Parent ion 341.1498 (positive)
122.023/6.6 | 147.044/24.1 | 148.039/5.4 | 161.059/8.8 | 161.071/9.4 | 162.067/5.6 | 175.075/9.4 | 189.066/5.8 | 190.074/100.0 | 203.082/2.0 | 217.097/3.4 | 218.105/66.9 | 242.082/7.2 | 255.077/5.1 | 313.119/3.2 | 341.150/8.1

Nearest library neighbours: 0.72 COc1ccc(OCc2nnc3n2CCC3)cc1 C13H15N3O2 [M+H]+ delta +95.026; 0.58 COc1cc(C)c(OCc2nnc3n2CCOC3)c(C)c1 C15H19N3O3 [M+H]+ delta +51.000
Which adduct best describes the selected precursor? [M+H]+
Neutral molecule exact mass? 340.1423
Formula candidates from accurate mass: C10H22FN6O4P (+0.3 ppm), C19H20N2O4 (+0.6 ppm), C17H25O5P (-4.2 ppm); 29 CHNOPSFCl formulas within 5 ppm
Deduce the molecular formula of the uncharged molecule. C19H20N2O4
Single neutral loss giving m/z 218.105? C7H7O2
What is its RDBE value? 11
What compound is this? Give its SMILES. CCOc1ccc(-c2n[nH]c(C)c2Oc2cccc(OC)c2)c(O)c1
MS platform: Orbitrap ID-X
Collision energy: NCE 45
